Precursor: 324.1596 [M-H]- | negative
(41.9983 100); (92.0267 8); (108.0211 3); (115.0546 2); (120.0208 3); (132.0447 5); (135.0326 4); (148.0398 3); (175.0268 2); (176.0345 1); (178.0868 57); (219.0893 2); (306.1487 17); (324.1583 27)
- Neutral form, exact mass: 325.1678
- Formula: C20H23NO3
- PRECURSOR_FORMULA: C20H22NO3-
- rdbe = 10
- Moieties: amide, alcohol, benzene ring
- Identify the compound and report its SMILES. CC(C)Oc1ccc(C(=O)NCC2(O)Cc3ccccc3C2)cc1
- MS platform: Orbitrap ID-X, MSn scans merged into one pseudo-MS2
- Energy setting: NCE 20/30/40/60 merged
